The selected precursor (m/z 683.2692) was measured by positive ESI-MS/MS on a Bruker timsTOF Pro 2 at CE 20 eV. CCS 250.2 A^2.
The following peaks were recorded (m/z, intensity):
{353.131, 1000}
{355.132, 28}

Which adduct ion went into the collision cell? [2M+Na]+. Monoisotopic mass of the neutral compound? 330.1402. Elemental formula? C18H22N2O2S. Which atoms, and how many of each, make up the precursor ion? C36H44N4NaO4S2+.
